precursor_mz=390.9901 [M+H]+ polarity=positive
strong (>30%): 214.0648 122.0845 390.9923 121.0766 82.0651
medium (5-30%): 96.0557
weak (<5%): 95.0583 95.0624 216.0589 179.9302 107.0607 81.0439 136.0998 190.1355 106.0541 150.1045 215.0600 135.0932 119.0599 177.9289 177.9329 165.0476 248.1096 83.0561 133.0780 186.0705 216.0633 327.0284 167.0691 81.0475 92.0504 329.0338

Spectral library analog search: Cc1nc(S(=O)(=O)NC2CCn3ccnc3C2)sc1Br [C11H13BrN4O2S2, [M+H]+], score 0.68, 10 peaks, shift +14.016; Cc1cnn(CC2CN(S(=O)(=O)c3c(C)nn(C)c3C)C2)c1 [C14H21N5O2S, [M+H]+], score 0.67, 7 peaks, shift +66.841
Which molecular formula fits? C12H15BrN4O2S2
Main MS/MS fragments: 214.0648 C8H12N3O2S+; 122.0845 C7H10N2+; 121.0766 C7H9N2+; 107.0607 C6H7N2+; 82.0651 C5H8N+
SMILES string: C1C(CNS(=O)(=O)c2nc(C)c(Br)s2)CCc2nccn21
Which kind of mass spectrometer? Bruker timsTOF Pro 2
Collision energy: stepped 20/40/60 eV
CCS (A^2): 179.3
